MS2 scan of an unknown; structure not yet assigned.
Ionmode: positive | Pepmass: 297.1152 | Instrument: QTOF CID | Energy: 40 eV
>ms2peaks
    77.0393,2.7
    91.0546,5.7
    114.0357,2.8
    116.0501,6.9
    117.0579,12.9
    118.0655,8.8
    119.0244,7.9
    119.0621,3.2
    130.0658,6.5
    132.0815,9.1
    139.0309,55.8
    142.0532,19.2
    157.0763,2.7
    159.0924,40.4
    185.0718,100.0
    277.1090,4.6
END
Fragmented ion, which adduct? [M+H]+. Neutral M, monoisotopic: 296.1073. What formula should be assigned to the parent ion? C16H14FN4O+. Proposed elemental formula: C16H13FN4O. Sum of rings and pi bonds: 12. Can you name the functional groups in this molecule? amide; benzene ring; pyridine; pyrazole; aryl fluoride. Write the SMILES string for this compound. Cc1cc(C(=O)Nc2ccc(F)nc2)nn1-c1ccccc1. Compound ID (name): N-(6-fluoropyridin-3-yl)-5-methyl-1-phenyl-1H-pyrazole-3-carboxamide.
